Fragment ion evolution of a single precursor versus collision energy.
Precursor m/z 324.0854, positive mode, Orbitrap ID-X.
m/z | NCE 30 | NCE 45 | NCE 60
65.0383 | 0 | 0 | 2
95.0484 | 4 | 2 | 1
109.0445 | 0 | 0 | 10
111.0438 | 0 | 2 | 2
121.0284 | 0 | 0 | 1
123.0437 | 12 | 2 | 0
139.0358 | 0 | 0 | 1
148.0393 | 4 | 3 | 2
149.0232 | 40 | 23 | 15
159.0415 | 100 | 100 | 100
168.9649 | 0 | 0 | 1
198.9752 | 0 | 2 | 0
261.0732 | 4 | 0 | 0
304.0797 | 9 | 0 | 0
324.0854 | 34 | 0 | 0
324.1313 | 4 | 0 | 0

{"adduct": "[M+H]+", "formula": "C16H12F3NO3", "smiles": "O=C(NCc1cccc(C(F)(F)F)c1)c1ccc2c(c1)OCO2"}
